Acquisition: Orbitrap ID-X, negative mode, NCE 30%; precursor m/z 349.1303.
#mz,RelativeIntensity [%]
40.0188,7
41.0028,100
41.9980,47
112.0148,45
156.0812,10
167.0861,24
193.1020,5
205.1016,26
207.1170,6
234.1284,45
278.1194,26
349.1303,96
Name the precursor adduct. [M-H]-. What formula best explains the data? C19H18N4O3. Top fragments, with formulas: 167.0861 C13H11-; 112.0148 C3H2N3O2-; 41.9980 CNO-; 41.0028 C2HO-; 40.0188 C2H2N-. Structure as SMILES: O=C(NCCC(c1ccccc1)c1ccccc1)c1n[nH]c(=O)[nH]c1=O.
